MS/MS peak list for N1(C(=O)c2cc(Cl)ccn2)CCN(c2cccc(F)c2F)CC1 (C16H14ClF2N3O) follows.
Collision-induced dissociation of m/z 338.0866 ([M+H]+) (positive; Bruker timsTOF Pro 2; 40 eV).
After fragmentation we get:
TALL (above 30% of base peak): 111.995 [C5H3ClN+]; 139.990 [C6H3ClNO+]; 183.033 [C8H8ClN2O+]
MEDIUM (5-30%): 139.006; 156.062 [C8H8F2N+]; 179.037 [C9H8ClN2+]; 209.048 [C10H10ClN2O+]; 259.068 [C14H9F2N2O+]; 275.039 [C14H9ClFN2O+]; 295.045 [C14H10ClF2N2O+]
SHORT (below 5%): 109.045 [C7H6F+]; 249.024
